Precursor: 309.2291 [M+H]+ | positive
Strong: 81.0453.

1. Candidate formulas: C16H28N4O2 (+1.9 ppm), C15H32O6 (+6.3 ppm), C13H32N4O2S (-9.0 ppm), C11H26F2N8 (-9.8 ppm), C14H27F3N4 (+9.9 ppm); 11 CHNOPSFCl formulas within 10 ppm
2. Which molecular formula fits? C16H28N4O2
3. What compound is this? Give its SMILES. CCC(C(=O)O)N1CCN(Cc2cnn(C(C)(C)C)c2)CC1
4. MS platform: Bruker timsTOF Pro 2
5. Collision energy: 60 eV
6. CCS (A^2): 181.3
